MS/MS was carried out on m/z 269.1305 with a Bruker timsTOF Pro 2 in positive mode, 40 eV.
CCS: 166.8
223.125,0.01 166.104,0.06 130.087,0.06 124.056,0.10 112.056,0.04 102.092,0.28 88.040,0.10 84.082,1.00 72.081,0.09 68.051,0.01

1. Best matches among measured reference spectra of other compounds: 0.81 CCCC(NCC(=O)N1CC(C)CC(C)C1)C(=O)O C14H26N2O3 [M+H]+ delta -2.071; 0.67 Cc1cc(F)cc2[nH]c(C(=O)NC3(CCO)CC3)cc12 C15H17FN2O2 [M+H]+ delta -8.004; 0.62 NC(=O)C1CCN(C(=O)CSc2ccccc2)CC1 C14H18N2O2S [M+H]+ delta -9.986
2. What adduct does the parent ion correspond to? [M+H]+
3. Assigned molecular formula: C13H17FN2O3
4. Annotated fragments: 130.087 C6H12NO2+, 124.056 C7H7FN+, 112.056 C6H7FN+, 102.092 C5H12NO+, 88.040 C3H6NO2+, 84.082 C5H10N+, 72.081 C4H10N+
5. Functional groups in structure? carboxylic acid, amide, secondary amine, benzene ring, aryl fluoride
6. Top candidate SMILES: CCCC(NCC(=O)Nc1cccc(F)c1)C(=O)O
